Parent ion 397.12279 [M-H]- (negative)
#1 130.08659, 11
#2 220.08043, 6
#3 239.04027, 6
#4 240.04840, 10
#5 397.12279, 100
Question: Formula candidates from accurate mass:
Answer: C21H22N2O4S (+0.1 ppm), C12H21F6N4O2P (-1.4 ppm), C23H24Cl2N2 (-4.0 ppm), C22H23O5P (+4.4 ppm); 87 CHNOPSFCl formulas within 5 ppm
Question: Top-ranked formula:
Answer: C21H22N2O4S
Question: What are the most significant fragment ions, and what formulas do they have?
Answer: 240.04840 C14H10NOS-
Question: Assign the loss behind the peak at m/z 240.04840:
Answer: C7H11NO3
Question: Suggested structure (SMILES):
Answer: c12ccccc1c(=O)n(C(C(=O)N1CC(CO)C(CO)C1)c1ccccc1)s2
Question: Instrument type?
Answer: Orbitrap ID-X
Question: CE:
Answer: 20% (normalized)
